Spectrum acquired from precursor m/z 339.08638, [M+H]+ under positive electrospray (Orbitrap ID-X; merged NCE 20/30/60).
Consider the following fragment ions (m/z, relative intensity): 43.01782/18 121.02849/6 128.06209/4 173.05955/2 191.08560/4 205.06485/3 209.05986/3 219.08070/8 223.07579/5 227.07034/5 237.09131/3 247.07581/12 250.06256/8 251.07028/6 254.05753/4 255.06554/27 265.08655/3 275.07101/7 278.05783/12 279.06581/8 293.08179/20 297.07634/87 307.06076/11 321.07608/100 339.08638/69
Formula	C19H14O6
Name	Rabelomycin
Smiles	CC1(O)CC(=O)c2c(cc(O)c3c2C(=O)c2cccc(O)c2C3=O)C1
Main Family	Streptomycetaceae
